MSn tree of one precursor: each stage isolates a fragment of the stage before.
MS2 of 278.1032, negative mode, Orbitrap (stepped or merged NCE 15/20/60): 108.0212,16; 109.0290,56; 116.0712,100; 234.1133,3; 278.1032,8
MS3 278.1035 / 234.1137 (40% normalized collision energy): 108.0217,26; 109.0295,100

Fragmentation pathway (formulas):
C14H16NO5-, minus CO2 gives C13H16NO3-
Q: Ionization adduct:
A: [M-H]-
Q: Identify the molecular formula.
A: C14H17NO5
Q: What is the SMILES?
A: CCCN(CC(=O)O)C(=O)C1COc2ccccc2O1
